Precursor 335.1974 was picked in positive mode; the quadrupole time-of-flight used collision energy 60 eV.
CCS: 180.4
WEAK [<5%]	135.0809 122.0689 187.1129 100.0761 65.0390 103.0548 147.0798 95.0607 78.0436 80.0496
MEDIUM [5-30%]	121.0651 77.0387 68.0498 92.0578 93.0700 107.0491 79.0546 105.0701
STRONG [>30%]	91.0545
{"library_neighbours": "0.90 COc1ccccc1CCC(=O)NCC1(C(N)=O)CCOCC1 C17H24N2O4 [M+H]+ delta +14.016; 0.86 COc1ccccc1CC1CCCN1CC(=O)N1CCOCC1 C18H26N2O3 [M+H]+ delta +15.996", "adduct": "[M+H]+", "candidate_formulas": "C21H25F3 (-2.1 ppm), C18H26N2O4 (+2.6 ppm), C18H26F4O (-5.6 ppm); 29 CHNOPSFCl formulas within 10 ppm", "formula": "C18H26N2O4", "diagnostic_ions": "77.0387 = phenyl", "smiles": "COC1CC(C(N)=O)N(C(=O)COc2ccccc2C(C)(C)C)C1"}
